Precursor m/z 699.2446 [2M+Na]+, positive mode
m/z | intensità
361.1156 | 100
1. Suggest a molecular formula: C19H18N2O4
2. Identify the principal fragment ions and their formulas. 361.1156 C19H18N2NaO4+
3. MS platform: Bruker timsTOF Pro 2
4. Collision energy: 40 eV
5. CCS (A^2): 248.4
